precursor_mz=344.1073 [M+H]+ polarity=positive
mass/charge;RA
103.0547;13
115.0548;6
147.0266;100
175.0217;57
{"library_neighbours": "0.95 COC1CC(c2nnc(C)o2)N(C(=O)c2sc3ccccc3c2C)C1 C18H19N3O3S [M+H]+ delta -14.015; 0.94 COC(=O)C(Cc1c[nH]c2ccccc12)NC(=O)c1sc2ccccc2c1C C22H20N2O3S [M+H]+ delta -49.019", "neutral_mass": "343.0991", "formula": "C17H17N3O3S", "fragments": "175.0217 C10H7OS+, 147.0266 C9H7S+", "groups": "amide; alcohol; benzene ring; pyrrolidine; thiophene", "smiles": "Cc1noc(C2CC(O)CN2C(=O)c2sc3ccccc3c2C)n1", "instrument": "Bruker timsTOF Pro 2", "collision_energy": "60 eV", "ccs": "176.5"}
